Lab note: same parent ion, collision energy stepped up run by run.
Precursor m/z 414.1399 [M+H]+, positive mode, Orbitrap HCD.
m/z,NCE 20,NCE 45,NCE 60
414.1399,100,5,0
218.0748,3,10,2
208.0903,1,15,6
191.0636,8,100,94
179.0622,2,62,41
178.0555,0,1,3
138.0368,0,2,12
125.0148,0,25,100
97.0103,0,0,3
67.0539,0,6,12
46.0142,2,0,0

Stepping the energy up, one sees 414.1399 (C22H25ClN3OS+) lose its lead to 125.0148 (C7H6Cl+).
FORMULA: C22H24ClN3OS
SMILES: Cn1cc(-c2cccs2)nc1CCNC(=O)C1(c2ccc(Cl)cc2)CCCC1
